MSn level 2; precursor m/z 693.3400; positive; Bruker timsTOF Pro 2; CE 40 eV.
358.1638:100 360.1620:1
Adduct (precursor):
[2M+Na]+
Provide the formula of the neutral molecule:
C19H21N5O
Identify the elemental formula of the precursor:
C38H42N10NaO2+
